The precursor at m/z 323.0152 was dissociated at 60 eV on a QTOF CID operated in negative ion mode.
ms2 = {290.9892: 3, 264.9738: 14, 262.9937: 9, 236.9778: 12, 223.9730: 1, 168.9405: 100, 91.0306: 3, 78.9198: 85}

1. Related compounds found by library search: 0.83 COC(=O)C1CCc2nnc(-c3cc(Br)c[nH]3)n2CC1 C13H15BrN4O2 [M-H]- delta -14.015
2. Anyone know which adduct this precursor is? [M-H]-
3. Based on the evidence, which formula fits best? C12H13BrN4O2
4. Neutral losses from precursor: CH4O (methanol) to 290.9892
5. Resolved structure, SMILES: COC(=O)C1CCn2c(nnc2-c2cc(Br)c[nH]2)C1
